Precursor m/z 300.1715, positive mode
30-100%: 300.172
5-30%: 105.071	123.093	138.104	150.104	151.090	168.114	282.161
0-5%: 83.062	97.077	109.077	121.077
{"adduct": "[M+H]+", "formula": "C17H21N3O2", "fragments": "282.161 C17H20N3O+; 168.114 C8H14N3O+; 150.104 C8H12N3+; 138.104 C7H12N3+; 123.093 C7H11N2+; 109.077 C6H9N2+; 105.071 C8H9+; 83.062 C4H7N2+", "smiles": "Cc1ccccc1CC(=O)NC1CCOC1c1nccn1C", "instrument": "Bruker timsTOF Pro 2", "collision_energy": "stepped 20/40/60 eV", "ccs": "170.7"}
